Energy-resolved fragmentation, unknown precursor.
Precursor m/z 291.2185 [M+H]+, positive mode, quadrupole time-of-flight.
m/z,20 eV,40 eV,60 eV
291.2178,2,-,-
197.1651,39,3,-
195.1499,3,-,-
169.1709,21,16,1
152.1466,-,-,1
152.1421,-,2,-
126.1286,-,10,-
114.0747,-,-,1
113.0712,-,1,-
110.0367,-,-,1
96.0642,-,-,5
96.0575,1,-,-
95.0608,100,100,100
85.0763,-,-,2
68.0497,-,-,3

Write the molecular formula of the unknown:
C16H26N4O
What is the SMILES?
Cc1n[nH]cc1CN1CCNC(=O)C1CC1CCCCC1
